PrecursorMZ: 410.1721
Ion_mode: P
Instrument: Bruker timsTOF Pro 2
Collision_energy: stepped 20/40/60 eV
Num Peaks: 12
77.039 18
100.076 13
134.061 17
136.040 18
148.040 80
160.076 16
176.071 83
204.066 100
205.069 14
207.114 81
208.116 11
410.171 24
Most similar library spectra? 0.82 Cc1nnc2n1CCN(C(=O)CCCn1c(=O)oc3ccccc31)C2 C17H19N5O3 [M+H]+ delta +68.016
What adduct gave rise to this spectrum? [M+H]+
Which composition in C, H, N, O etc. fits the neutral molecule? C22H23N3O5
Any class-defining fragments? 77.039 = phenyl
Which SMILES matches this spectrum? CN(C)C(=O)C1CN(C(=O)CCCn2c(=O)oc3ccccc32)c2ccccc2O1
